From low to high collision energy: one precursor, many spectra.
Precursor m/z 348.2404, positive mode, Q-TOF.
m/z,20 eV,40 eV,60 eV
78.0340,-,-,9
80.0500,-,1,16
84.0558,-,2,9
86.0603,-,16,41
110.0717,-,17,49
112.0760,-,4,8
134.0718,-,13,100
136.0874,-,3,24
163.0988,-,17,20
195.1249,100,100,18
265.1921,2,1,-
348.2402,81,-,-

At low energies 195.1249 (C9H15N4O+) dominates the spectrum; 134.0718 (C7H8N3+) does so at high energies.
{"adduct": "[M+H]+", "fragments": "195.1249 C9H15N4O+, 163.0988 C8H11N4+, 136.0874 C7H10N3+, 134.0718 C7H8N3+, 110.0717 C5H8N3+, 86.0603 C4H8NO+, 80.0500 C5H6N+", "formula": "C18H29N5O2", "smiles": "COC1CC(c2nc(C)n[nH]2)N(CC(=O)N(C2CCCC2)C2CC2)C1"}
